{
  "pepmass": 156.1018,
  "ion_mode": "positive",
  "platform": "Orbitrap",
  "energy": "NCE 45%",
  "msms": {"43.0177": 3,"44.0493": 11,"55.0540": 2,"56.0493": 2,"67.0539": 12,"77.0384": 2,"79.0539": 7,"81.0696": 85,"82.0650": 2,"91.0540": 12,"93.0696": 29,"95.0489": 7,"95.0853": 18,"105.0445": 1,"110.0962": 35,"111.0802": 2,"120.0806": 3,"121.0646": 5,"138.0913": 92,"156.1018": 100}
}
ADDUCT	[M+H]+
NEUTRAL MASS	155.0946
FORMULA	C8H13NO2
GROUPS	carboxylic acid, secondary amine, piperidine
NAME	3-AZABICYCLO[3.2.1]OCTANE-8-CARBOXYLIC ACID
SMILES	O=C(O)C1C2CCC1CNC2
